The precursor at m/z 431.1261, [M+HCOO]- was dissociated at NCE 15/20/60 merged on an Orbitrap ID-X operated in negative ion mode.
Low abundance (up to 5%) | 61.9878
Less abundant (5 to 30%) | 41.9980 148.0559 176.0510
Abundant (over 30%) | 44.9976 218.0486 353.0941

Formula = C20H19FN2O5
Smiles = COC(=O)N1CCc2ccc(F)cc2C1C(=O)NCc1ccc2c(c1)OCO2
